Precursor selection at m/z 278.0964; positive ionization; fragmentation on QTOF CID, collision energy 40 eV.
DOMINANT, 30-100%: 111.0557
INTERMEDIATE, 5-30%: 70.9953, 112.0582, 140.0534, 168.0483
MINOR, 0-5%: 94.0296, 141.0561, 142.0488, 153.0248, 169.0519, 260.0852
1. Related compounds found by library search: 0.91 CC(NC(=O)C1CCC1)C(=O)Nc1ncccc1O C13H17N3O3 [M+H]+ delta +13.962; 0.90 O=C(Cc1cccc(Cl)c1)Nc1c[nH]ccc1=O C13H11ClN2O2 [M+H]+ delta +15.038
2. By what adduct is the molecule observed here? [M+H]+
3. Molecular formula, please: C13H15N3O2S
4. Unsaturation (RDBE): 8
5. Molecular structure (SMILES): Oc1ccncc1NC(=O)Cc1csc(C(C)C)n1
